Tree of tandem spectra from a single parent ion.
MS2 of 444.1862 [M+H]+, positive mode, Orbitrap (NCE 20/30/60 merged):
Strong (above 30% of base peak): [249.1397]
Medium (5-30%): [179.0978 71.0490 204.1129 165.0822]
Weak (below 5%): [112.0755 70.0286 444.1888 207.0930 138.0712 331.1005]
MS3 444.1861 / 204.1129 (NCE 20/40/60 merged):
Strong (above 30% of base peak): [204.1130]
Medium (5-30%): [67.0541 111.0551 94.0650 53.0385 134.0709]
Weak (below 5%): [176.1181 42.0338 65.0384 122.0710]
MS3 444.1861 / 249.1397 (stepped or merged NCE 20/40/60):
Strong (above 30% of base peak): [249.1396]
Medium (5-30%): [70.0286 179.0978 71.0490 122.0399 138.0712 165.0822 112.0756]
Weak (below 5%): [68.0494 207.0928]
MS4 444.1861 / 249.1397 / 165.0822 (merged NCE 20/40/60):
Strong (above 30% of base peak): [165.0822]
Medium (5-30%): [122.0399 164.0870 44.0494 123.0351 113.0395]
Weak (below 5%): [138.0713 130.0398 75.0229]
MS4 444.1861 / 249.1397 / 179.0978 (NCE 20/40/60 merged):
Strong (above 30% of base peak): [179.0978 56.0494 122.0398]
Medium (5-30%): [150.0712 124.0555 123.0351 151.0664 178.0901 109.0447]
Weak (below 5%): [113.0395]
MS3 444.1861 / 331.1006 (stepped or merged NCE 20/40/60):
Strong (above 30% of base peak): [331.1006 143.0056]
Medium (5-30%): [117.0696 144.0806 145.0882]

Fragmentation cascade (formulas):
C22H27FN5O2S+, minus C8H9N3OS gives C14H18FN2O+, minus C5H8O gives C9H10FN2+
C22H27FN5O2S+, minus C8H9N3OS gives C14H18FN2O+, minus C4H6O gives C10H12FN2+
1. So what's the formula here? C22H26FN5O2S
2. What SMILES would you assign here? O=C(Nc1ccc(SCCCC(=O)N2CCN(c3ccccc3F)CC2)nn1)C1CC1
